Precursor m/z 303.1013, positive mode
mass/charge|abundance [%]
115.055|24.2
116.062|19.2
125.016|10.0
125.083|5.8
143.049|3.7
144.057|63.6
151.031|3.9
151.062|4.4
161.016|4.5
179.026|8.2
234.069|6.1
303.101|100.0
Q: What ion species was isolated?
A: [M+H]+
Q: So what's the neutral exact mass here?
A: 302.0934
Q: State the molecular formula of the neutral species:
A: C15H15ClN4O
Q: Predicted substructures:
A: amide, benzene ring, aryl chloride
Q: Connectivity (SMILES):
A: O=C(C1CC1c1ccccc1Cl)N1CCn2ncnc2C1
Q: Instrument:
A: Bruker timsTOF Pro 2
Q: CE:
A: stepped 20/40/60 eV
Q: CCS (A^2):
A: 169.1
